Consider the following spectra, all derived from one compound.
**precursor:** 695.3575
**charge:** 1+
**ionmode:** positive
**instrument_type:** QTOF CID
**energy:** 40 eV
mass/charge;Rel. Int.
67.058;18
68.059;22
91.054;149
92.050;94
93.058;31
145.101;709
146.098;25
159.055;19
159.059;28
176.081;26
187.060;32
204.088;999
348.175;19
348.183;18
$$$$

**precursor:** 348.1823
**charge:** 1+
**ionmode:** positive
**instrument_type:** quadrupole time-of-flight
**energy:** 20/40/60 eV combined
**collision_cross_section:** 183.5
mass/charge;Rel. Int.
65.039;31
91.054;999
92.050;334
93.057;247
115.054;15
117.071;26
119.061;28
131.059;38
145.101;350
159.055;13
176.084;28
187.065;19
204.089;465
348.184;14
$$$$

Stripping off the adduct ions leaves 347.1751 from 695.3575 as [2M+H]+, 347.1750 from 348.1823 as [M+H]+.
- Which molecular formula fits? C20H21N5O
- Give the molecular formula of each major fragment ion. from the [2M+H]+ precursor, 204.088 C9H10N5O+; 187.060 C9H7N4O+; 145.101 C11H13+; 92.050 C6H6N+; 91.054 C7H7+
- Structure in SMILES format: C1CCC1C(NC(=O)c1cn(Cc2cccnc2)nn1)c1ccccc1
